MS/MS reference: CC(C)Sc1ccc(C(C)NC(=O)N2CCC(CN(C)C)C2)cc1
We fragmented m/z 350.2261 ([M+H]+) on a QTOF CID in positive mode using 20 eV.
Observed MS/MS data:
**High (30-100%)** 179.090 [C11H15S+]
**Mid (5-30%)** 172.145 [C8H18N3O+], 350.226 [C19H32N3OS+], 181.087
**Low (0-5%)** 137.042 [C8H9S+], 155.118 [C8H15N2O+]
CCS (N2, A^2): 186.1
